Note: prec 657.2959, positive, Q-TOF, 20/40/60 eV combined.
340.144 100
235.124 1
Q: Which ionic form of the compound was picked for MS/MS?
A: [2M+Na]+
Q: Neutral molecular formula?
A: C17H20FN3O2
Q: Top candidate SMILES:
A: Cc1cc(C(=O)N2CCN(Cc3ccc(F)cc3)CC2C)no1
